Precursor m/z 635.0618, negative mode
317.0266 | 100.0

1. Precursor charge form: [2M-H]-
2. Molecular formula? C11H14N2O5S2
3. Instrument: Bruker timsTOF Pro 2
4. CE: 20 eV
5. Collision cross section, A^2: 228.8
